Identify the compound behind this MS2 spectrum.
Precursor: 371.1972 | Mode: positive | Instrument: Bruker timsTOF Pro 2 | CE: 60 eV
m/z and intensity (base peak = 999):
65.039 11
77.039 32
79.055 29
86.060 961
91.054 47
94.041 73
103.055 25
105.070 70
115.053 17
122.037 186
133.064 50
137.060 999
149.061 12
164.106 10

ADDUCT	[M+H]+
FORMULA	C21H26N2O4
SMILES	CCNC(=O)COc1ccc(CNC2c3ccccc3CC2O)cc1OC
